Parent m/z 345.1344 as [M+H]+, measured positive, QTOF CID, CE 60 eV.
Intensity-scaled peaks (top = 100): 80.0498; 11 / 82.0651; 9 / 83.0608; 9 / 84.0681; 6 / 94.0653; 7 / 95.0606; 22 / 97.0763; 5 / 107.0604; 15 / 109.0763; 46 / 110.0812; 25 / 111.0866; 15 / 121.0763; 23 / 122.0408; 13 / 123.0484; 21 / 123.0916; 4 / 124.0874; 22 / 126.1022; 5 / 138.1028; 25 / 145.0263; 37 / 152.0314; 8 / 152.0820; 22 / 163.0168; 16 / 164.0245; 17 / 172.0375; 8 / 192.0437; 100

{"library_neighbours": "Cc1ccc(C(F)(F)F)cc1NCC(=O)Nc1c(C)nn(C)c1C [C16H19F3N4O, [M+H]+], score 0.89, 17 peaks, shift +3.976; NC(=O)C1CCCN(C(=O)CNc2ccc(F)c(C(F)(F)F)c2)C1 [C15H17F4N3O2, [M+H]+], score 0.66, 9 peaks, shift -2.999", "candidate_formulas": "C17H20ClF3N2 (+1.2 ppm), C15H17ClN8 (+1.9 ppm), C10H22FN4O6P (+3.0 ppm), C15H16F4N4O (+3.2 ppm); 72 CHNOPSFCl formulas within 10 ppm", "formula": "C15H16F4N4O", "smiles": "Cc1nn(C)c(C)c1NC(=O)CNc1ccc(F)c(C(F)(F)F)c1"}
